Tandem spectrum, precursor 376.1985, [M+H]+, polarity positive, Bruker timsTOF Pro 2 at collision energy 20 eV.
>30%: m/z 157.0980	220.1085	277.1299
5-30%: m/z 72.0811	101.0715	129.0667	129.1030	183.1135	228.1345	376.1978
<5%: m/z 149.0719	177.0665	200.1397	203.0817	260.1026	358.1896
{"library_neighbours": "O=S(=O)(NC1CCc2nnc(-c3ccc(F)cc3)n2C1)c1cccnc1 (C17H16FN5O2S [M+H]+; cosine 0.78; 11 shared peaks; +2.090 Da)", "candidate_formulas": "C18H25N5O4 (+1.5 ppm), C17H29NO8 (+5.1 ppm), C19H26FN5S (+5.1 ppm); 56 CHNOPSFCl formulas within 10 ppm", "formula": "C18H25N5O4", "fragments": "277.1299 C13H17N4O3+, 220.1085 C11H14N3O2+, 157.0980 C7H13N2O2+, 129.0667 C5H9N2O2+, 72.0811 C4H10N+", "diagnostic_ions": "72.0811 = valine immonium", "smiles": "COc1ccccc1-c1noc(C(C)NC(=O)CNC(=O)C(N)C(C)C)n1"}
